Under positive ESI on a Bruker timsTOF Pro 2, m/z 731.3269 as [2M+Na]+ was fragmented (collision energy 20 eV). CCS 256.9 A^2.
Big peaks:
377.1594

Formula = C19H22N4O3
Precursor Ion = C38H44N8NaO6+
